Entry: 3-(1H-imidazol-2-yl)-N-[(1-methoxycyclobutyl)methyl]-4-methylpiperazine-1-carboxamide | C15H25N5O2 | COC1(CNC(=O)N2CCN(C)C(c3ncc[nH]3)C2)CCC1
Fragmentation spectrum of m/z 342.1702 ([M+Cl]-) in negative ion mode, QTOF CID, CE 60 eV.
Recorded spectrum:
81.045 97 C4H5N2-
163.099 88 C8H11N4-
165.115 999 C8H13N4-
